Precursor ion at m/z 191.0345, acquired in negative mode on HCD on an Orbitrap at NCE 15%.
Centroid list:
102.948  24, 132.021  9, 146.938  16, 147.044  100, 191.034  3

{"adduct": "[M-H]-", "formula": "C10H8O4", "fragments": "147.044 C9H7O2-; 132.021 C8H4O2-", "class": "Organoheterocyclic compounds / Benzofurans", "groups": "carboxylic acid; methoxy; benzene ring; furan", "smiles": "COc1cccc2cc(C(=O)O)oc12"}
